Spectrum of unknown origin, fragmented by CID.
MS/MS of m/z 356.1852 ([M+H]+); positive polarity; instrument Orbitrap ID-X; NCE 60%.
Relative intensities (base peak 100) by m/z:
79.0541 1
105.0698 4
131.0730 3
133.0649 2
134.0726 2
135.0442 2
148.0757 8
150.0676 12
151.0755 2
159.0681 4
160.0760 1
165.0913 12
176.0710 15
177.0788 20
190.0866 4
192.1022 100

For [M+H]+ the neutral molecule weighs 356.1852 - 1.0073 = 355.1779.
There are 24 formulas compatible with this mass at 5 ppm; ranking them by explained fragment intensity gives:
C16H26ClN5O2 +1.2 ppm, 100%
C21H25NO4 -1.2 ppm, 100%
C15H26N5O3P +1.7 ppm, 100%
Result: C21H25NO4 (-1.2 ppm, RDBE 10). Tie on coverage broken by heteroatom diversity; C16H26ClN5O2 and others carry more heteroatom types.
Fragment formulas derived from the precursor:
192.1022 C11H14NO2+, loss of C10H12O2
177.0788 C10H11NO2+, loss of C11H15O2
176.0710 C10H10NO2+, loss of C11H16O2
165.0913 C10H13O2+, loss of C11H13NO2
159.0681 C10H9NO+, loss of C11H17O3
150.0676 C9H10O2+, loss of C12H16NO2
148.0757 C9H10NO+, loss of C12H16O3
Output: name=Rotundine; formula=C21H25NO4; smiles=COc1cc2c(cc1OC)C1Cc3ccc(OC)c(OC)c3CN1CC2
